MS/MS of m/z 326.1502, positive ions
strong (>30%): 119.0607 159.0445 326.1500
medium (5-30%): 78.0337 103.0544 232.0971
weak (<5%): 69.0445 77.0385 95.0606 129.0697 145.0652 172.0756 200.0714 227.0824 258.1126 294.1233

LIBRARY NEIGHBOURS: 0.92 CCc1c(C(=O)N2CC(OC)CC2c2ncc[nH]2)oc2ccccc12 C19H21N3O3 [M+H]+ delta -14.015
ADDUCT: [M+H]+
NEUTRAL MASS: 325.1426
FORMULA: C18H19N3O3
SMILES: COC1CC(c2ncc[nH]2)N(C(=O)c2cc3cccc(C)c3o2)C1
INSTRUMENT: Bruker timsTOF Pro 2
COLLISION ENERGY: 20/40/60 eV combined
CCS: 180.1
